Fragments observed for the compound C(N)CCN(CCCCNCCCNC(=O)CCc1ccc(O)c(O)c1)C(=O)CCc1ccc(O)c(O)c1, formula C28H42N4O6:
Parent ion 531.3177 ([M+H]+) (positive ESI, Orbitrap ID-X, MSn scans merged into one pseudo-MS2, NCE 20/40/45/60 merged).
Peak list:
123.044  100%
222.112  97%
51.023  34%
531.316  27%
293.186  23%
165.054  19%
77.038  19%
112.112  7%
95.049  6%
100.075  5%
91.054  4%
84.081  4%
105.033  4%
137.060  3%
129.138  3%
58.065  3%
